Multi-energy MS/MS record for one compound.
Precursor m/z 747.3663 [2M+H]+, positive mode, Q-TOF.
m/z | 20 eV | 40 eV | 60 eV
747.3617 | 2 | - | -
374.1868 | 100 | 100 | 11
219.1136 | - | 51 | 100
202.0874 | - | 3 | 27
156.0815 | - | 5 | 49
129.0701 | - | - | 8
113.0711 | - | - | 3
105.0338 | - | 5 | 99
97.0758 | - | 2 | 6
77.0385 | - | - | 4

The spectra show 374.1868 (C23H24N3O2+) as the strongest signal at low energy, with 219.1136 (C12H15N2O2+) taking its place at high energy.
Q: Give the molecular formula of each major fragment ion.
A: 374.1868 C23H24N3O2+, 219.1136 C12H15N2O2+, 202.0874 C12H12NO2+, 156.0815 C11H10N+, 105.0338 C7H5O+
Q: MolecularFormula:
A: C23H23N3O2
Q: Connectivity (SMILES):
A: N#Cc1ccc(C2(NC(=O)C3CCN(C(=O)c4ccccc4)C3)CCC2)cc1
